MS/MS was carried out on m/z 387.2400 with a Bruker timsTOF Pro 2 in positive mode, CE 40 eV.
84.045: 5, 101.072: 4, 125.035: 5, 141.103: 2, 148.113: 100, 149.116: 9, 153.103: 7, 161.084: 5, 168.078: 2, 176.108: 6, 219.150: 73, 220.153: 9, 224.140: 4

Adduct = [M+H]+
Candidate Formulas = C21H30N4O3 (+2.4 ppm), C18H34ClF3N2O (+4.0 ppm), C20H35ClF4 (-9.4 ppm); 52 CHNOPSFCl formulas within 10 ppm
Formula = C21H30N4O3
Fragments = 219.150 C13H19N2O+, 153.103 C8H13N2O+, 148.113 C10H14N+
Rdbe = 9
Name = N-(3-tert-butyl-1,2-oxazol-5-yl)-2-[methyl({[(2,4,6-trimethylphenyl)carbamoyl]methyl})amino]acetamide
Smiles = Cc1cc(C)cc(C)c1NC(=O)CN(C)CC(=O)Nc1cc(C(C)(C)C)no1
